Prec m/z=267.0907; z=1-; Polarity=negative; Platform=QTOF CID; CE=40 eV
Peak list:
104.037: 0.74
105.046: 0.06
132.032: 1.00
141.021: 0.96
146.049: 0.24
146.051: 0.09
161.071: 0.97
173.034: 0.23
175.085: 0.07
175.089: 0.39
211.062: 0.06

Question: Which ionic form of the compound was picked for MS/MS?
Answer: [M-H]-
Question: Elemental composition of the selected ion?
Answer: C13H16ClN2O2-
Question: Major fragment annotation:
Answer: 161.071 C9H9N2O-; 146.049 C8H6N2O-; 141.021 C6H6ClN2-; 132.032 C7H4N2O-; 104.037 C6H4N2-
Question: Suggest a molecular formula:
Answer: C13H17ClN2O2
Question: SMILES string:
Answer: CCCC(=O)Nc1ccc(Cl)c(NC(=O)CC)c1
